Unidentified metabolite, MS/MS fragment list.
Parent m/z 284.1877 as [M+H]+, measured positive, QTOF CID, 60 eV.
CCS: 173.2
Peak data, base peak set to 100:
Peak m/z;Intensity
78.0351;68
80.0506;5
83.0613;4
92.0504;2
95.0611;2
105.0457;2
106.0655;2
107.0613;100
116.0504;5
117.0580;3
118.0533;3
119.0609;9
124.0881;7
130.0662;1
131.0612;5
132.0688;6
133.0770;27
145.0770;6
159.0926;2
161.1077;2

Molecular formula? C16H21N5. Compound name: 2,6-dimethyl-N-[1-(pyridin-2-yl)piperidin-4-yl]pyrimidin-4-amine. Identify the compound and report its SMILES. Cc1cc(NC2CCN(c3ccccn3)CC2)nc(C)n1.
